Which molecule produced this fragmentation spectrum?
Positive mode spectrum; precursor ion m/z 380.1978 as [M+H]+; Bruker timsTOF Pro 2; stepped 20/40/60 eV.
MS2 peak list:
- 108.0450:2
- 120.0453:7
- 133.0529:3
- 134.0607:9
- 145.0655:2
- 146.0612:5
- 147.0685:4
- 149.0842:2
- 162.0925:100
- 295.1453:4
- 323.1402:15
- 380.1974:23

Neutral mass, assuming [M+H]+: 380.1978 - 1.0073 = 379.1905 Da.
For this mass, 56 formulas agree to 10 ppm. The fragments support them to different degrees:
C15H25N9OS +0.6 ppm, 100%
C22H25N3O3 +2.5 ppm, 100%
C17H26ClN7O +4.7 ppm, 100%
Result: C22H25N3O3 (+2.5 ppm, RDBE 12). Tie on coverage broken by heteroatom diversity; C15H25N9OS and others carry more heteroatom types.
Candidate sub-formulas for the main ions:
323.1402 C19H19N2O3+, loss of C3H7N
162.0925 C10H12NO+, loss of C12H14N2O2
146.0612 C9H8NO+, loss of C13H18N2O2
134.0607 C8H8NO+, loss of C14H18N2O2
120.0453 C7H6NO+, loss of C15H20N2O2
Matched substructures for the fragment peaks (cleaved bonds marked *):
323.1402 *C(=O)c1cccc(CNC(=O)CN2c3ccccc3OCC2C)c1
162.0925 *CN1c2ccccc2OCC1C
146.0612 *N1c2ccccc2OCC1C
120.0453 *NC(=O)c1cccc(*)c1
Record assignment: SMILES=CC1COc2ccccc2N1CC(=O)NCc1cccc(C(=O)NC2CC2)c1; formula=C22H25N3O3
